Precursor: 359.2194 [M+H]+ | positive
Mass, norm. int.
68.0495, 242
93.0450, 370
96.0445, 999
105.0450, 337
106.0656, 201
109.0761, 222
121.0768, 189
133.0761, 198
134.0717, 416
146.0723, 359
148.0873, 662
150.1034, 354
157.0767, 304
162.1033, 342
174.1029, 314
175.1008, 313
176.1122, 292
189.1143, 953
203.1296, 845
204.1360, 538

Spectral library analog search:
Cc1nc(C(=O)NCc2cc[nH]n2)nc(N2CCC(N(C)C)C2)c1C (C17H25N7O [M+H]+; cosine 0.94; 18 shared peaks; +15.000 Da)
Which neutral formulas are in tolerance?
C18H26N6O2 (+1.1 ppm), C13H29F3N6S (-1.5 ppm), C15H30ClF3N4 (+2.8 ppm), C17H31ClN4O2 (-4.0 ppm); 41 CHNOPSFCl formulas within 10 ppm
Give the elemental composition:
C18H26N6O2
Fragment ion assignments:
203.1296 C11H15N4+; 189.1143 C10H13N4+; 150.1034 C8H12N3+; 148.0873 C8H10N3+; 146.0723 C8H8N3+; 134.0717 C7H8N3+; 96.0445 C5H6NO+; 93.0450 C5H5N2+
SMILES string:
N(Cc1cc(C)no1)C(=O)c1nc(C)c(C)c(N2CCC(N(C)C)C2)n1
Instrument:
Bruker timsTOF Pro 2
Energy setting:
60 eV
CCS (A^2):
189.7
